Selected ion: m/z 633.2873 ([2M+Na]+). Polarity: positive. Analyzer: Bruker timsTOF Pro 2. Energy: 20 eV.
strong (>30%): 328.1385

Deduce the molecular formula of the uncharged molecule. C14H19N5O3
Elemental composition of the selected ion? C28H38N10NaO6+
Note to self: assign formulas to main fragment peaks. 328.1385 C14H19N5NaO3+
Double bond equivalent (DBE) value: 8
